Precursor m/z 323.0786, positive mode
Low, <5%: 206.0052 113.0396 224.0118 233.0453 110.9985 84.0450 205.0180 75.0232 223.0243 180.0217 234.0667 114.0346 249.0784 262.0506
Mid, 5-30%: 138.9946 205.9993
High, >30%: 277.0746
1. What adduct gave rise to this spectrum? [M+H]+
2. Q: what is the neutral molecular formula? C15H15ClN2O4
3. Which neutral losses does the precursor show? CH2O2 (formic acid (or H2O + CO)) to 277.0746
4. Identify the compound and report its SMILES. CC(C)C(NC(=O)c1cc(-c2cccc(Cl)c2)on1)C(=O)O
5. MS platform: Bruker timsTOF Pro 2
6. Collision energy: stepped 20/40/60 eV
7. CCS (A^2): 203.7
